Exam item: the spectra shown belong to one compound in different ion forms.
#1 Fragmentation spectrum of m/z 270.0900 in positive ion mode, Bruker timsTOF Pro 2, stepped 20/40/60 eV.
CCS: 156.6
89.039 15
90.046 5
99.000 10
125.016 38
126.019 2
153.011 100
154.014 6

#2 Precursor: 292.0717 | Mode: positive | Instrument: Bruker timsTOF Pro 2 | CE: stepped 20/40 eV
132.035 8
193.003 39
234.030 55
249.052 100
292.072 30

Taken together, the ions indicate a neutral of 269.0827 from 270.0900 as [M+H]+, 269.0825 from 292.0717 as [M+Na]+.
Formula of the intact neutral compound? C13H16ClNO3
Which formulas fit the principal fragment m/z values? from the [M+H]+ precursor, 153.011 C8H6ClO+; 125.016 C7H6Cl+; 89.039 C7H5+
Proposed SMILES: CCC(C(=O)O)N(C)C(=O)c1ccc(C)cc1Cl
